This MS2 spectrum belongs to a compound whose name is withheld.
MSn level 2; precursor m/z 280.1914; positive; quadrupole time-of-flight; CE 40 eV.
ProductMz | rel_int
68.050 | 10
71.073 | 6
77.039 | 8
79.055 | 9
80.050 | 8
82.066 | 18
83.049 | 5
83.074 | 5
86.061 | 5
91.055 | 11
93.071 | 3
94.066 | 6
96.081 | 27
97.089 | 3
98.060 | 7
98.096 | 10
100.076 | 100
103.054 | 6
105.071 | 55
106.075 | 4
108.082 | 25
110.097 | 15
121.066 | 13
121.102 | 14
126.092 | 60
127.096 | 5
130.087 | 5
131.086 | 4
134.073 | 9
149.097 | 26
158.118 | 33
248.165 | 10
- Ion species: [M+H]+
- Elemental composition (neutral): C16H25NO3
- Give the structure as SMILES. COC1CC(CO)N(CCOc2cc(C)ccc2C)C1
